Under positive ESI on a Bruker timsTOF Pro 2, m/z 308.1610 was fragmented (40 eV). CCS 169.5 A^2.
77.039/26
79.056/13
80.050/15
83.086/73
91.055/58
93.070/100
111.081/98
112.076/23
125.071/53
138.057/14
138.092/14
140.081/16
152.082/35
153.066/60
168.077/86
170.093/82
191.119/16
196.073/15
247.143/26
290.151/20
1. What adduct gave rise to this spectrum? [M+H]+
2. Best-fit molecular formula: C15H21N3O4
3. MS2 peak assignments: 168.077 C7H10N3O2+; 111.081 C7H11O+; 93.070 C7H9+
4. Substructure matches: amide; piperidine
5. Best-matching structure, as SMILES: O=C(N1CCC(c2n[nH]c(=O)o2)CC1)C12CCCC1OCC2
